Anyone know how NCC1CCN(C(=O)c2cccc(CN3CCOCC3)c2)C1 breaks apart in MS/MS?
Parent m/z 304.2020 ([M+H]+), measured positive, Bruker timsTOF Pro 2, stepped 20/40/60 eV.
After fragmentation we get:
strong (>30%): 91.055 119.050 304.202
medium (5-30%): 82.066 108.081 135.092 164.119 176.119 188.110 200.109 204.102 216.150 217.134
weak (<5%): 65.039 70.066 81.071 147.093 162.103 219.150
